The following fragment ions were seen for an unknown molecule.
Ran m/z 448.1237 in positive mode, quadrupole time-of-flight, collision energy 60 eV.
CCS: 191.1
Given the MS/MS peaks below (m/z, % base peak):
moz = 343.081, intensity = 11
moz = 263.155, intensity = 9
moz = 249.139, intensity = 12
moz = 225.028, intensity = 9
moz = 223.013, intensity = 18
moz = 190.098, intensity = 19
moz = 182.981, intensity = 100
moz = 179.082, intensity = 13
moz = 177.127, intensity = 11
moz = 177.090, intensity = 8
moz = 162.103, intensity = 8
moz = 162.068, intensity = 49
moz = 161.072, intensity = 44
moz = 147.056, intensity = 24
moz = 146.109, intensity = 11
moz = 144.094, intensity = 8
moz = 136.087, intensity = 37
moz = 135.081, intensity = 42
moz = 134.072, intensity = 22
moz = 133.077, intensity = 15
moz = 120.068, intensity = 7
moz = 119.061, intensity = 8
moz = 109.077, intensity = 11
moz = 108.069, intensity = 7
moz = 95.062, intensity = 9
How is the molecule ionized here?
[M+H]+
Formula:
C21H26BrN3O3
Candidate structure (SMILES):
C1CCn2nc(C(=O)OC)cc2C1NC(=O)C(C)(C)Cc1ccc(Br)c(C)c1
